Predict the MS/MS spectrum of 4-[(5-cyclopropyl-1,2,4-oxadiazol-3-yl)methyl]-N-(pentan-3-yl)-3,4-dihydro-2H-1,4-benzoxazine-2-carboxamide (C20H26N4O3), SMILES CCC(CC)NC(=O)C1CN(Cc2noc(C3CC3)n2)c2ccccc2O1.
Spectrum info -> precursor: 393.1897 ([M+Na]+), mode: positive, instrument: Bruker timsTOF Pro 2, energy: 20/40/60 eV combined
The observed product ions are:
Major (30-100%) | 148.0760 [C9H10NO+]; 261.1596 [C15H21N2O2+]; 393.1905 [C20H26N4NaO3+]
Moderate (5-30%) | 86.0967 [C5H12N+]; 120.0448 [C7H6NO+]; 134.0605 [C8H8NO+]; 146.0606 [C9H8NO+]; 162.0554 [C9H8NO2+]; 174.0554 [C10H8NO2+]; 191.0817 [C10H11N2O2+]
Minor (0-5%) | 72.0445 [C3H6NO+]; 93.0341 [C6H5O+]; 106.0652 [C7H8N+]; 107.0494 [C7H7O+]; 120.0813 [C8H10N+]; 173.0720 [C10H9N2O+]
CCS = 195.3
